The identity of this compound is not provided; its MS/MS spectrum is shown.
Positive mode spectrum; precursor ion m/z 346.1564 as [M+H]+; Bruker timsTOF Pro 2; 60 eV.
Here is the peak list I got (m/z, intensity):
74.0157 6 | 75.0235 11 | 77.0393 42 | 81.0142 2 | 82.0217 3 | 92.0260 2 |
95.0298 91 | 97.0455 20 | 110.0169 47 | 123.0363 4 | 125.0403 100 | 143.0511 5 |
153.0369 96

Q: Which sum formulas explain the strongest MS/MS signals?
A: 125.0403 C7H6FO+, 97.0455 C6H6F+, 95.0298 C6H4F+, 82.0217 C5H3F+, 75.0235 C6H3+
Q: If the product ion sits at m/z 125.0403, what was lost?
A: C11H15N3O2
Q: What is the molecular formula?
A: C18H20FN3O3
Q: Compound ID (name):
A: 2-[(3aR,6aR)-2-(4-fluoro-3-methoxybenzoyl)-octahydrocyclopenta[c]pyrrol-3a-yl]-5-methyl-1,3,4-oxadiazole
Q: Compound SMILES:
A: COc1cc(C(=O)N2CC3CCCC3(c3nnc(C)o3)C2)ccc1F
